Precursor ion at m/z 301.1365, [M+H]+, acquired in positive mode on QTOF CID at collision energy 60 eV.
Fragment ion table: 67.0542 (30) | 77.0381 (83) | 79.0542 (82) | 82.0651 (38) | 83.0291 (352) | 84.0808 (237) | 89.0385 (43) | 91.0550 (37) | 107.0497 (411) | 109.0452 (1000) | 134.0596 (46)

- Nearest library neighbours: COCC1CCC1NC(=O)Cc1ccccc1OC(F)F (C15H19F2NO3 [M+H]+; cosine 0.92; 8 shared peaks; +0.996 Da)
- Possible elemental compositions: C14H18F2N2O3 (+2.2 ppm), C12H20F4N2S (+3.0 ppm), C12H15F3N6 (-6.0 ppm), C11H22F2N2O3S (-9.0 ppm); 37 CHNOPSFCl formulas within 10 ppm
- Molecular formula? C14H18F2N2O3
- Precursor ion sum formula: C14H19F2N2O3+
- Key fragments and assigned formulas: 109.0452 C7H6F+; 107.0497 C7H7O+; 84.0808 C5H10N+; 79.0542 C6H7+; 77.0381 C6H5+
- Please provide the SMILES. O=C(NCc1ccccc1OC(F)F)N1CCC(O)CC1
